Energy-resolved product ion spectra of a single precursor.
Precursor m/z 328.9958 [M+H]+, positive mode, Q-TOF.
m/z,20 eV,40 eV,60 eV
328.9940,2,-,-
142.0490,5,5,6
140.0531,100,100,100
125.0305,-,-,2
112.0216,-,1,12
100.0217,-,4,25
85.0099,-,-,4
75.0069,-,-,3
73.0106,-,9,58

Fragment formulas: 140.0531 C7H10NS+; 100.0217 C4H6NS+
Give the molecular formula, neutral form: C12H13BrN2O2S
Write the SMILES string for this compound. CC(C)(NC(=O)c1ccc(Br)o1)c1ncc(C)s1
